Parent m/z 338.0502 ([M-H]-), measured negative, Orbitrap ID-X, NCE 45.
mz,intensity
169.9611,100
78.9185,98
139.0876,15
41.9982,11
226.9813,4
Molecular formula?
C14H18BrN3O2
Telltale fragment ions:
78.9185 = bromide, 41.9982 = cyanate
Annotation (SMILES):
NC(=O)C1CCN(CC(=O)Nc2ccc(Br)cc2)CC1
